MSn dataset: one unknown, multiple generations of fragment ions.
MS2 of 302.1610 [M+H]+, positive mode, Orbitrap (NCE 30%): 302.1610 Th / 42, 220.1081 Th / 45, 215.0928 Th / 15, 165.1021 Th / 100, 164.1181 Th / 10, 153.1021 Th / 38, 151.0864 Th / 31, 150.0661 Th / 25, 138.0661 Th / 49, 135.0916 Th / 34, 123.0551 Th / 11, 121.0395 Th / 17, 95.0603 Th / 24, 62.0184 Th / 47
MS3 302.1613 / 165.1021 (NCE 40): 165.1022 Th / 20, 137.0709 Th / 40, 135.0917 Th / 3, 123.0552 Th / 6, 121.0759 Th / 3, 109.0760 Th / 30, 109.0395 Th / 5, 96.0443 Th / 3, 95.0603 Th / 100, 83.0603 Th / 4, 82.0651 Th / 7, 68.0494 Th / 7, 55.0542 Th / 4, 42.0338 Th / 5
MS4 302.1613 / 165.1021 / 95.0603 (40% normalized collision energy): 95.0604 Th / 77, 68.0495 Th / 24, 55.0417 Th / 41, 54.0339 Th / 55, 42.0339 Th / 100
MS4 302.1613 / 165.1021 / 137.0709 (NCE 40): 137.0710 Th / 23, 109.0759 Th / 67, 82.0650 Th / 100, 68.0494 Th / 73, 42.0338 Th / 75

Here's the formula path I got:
C15H20N5O2+, minus C6H7N3O gives C9H13N2O+, minus C4H6O gives C5H7N2+
C15H20N5O2+, minus C6H7N3O gives C9H13N2O+, minus C2H4 gives C7H9N2O+
Anyone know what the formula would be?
C15H19N5O2
Structure, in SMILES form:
Cc1nnccc1C(=O)NCC1(c2cnn(C)c2)CCCO1
